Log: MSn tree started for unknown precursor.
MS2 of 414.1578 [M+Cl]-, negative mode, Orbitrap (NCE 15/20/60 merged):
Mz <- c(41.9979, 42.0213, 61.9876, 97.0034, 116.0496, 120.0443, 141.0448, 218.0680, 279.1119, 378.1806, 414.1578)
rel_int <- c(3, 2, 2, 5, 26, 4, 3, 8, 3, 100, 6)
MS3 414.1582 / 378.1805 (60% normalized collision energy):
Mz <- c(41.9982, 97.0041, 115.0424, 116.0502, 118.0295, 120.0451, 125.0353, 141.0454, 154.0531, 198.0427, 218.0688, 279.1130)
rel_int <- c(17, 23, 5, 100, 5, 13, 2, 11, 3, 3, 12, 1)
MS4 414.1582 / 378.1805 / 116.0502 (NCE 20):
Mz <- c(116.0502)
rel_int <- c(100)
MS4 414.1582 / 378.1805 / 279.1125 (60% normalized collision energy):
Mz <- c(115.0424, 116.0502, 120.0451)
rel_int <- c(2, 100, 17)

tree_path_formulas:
C22H25ClN3O3-, minus ClH gives C22H24N3O3-, minus C14H18N2O3 gives C8H6N-
Chemical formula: C22H25N3O3
Candidate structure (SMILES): COc1ccc(CNC(=O)C(NC(=O)c2cc3ccccc3[nH]2)C(C)C)cc1
Library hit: EiM08-08769
